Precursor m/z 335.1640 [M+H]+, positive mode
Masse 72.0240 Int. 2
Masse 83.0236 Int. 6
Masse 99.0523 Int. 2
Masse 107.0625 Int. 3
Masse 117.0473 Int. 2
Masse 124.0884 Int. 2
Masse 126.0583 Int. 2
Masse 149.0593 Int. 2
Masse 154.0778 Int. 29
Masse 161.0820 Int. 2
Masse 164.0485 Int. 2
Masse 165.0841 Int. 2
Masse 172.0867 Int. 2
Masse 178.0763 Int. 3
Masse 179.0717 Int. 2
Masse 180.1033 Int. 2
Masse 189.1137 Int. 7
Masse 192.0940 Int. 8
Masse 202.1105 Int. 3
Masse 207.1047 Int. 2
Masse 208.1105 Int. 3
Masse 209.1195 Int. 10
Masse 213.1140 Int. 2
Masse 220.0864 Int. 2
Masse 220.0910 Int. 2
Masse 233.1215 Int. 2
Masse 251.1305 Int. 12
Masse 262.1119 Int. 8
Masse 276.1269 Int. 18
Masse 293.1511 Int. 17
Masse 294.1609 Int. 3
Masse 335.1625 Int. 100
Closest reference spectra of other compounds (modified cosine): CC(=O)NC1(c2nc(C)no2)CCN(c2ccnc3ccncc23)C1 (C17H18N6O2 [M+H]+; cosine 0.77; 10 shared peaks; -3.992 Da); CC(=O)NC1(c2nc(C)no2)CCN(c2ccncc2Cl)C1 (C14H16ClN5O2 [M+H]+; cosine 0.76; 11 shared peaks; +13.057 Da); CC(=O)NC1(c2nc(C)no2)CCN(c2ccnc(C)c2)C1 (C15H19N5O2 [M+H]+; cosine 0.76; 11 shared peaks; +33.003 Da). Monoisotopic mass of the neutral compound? 334.1554. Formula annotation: C15H19FN6O2. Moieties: amide; pyrrolidine; pyrimidine; aryl fluoride. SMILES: CCc1ncnc(N2CCC(NC(C)=O)(c3nc(C)no3)C2)c1F. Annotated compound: N-[1-(6-ethyl-5-fluoropyrimidin-4-yl)-3-(3-methyl-1,2,4-oxadiazol-5-yl)pyrrolidin-3-yl]acetamide. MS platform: Bruker timsTOF Pro 2. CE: 20/40/60 eV combined.
